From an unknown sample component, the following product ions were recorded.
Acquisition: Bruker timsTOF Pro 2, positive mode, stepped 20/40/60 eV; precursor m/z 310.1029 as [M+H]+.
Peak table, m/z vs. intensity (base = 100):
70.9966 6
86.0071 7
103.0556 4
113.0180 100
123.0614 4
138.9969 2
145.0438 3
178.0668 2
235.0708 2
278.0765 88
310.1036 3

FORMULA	C14H16FN3O2S
SMILES	COCc1csc(NC(=O)NCCc2ccccc2F)n1
NAME	1-[2-(2-fluorophenyl)ethyl]-3-[4-(methoxymethyl)-1,3-thiazol-2-yl]urea
